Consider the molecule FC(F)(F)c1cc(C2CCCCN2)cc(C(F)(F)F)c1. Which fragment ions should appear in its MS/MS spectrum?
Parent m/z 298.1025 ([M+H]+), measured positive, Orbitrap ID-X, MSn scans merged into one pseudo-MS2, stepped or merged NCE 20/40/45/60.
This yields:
[298.1024; I=999 / 281.0762; I=41 / 253.0448; I=226 / 233.0385; I=386 / 227.0291; I=248 / 222.0339; I=46 / 213.0885; I=387 / 213.0322; I=359 / 193.0259; I=60 / 187.0165; I=45 / 185.0572; I=245 / 177.0321; I=86 / 165.0510; I=154 / 164.0431; I=253 / 159.0415; I=54 / 129.0698; I=50 / 127.0353; I=41 / 116.0620; I=61 / 115.0542; I=81]
